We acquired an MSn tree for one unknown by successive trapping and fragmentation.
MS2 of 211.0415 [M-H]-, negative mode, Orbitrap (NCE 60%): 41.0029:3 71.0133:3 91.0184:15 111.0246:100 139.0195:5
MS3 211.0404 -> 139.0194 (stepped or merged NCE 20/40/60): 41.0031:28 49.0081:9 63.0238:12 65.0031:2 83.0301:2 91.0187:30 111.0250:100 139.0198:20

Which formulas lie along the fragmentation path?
C10H8FO4- -(FH5O3)-> C10H3O-
formula: C10H9FO4
smiles: O=C(O)C1CC(O)c2cc(F)ccc2O1
